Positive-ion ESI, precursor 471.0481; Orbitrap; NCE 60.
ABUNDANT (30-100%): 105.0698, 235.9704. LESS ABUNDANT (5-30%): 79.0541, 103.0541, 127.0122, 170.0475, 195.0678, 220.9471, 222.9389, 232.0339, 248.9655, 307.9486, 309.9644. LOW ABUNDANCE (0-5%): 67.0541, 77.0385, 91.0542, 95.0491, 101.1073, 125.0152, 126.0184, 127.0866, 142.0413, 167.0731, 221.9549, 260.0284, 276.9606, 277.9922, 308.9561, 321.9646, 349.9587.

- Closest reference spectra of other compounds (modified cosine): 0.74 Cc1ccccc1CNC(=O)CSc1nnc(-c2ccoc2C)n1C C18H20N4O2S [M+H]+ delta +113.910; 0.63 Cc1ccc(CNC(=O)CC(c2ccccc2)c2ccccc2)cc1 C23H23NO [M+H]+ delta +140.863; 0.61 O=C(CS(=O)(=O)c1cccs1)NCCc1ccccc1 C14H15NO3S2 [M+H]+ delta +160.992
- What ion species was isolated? [M+H]+
- Monoisotopic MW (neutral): 470.0412
- Top-ranked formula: C21H19BrN4O2S
- What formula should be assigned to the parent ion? C21H20BrN4O2S+
- Structure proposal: c1cc(Br)cc2cc(-c3nnc(SCC(=O)NC(C)c4ccccc4)n3C)oc12
